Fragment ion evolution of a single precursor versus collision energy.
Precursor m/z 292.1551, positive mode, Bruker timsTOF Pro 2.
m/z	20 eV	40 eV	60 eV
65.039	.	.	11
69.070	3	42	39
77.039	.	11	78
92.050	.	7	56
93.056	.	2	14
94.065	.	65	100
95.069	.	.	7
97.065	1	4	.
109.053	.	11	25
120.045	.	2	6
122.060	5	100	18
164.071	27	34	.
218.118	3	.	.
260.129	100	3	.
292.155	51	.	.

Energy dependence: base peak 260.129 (C15H18NO3+) at low CE -> 94.065 (C6H8N+) at high CE.
ADDUCT	[M+H]+
FRAGMENTS	260.129 C15H18NO3+, 164.071 C9H10NO2+, 122.060 C7H8NO+, 109.053 C6H7NO+, 94.065 C6H8N+, 92.050 C6H6N+, 77.039 C6H5+, 69.070 C5H9+
FORMULA	C16H21NO4
SMILES	COC(=O)CCOc1ccc(NC(=O)C2CCCC2)cc1
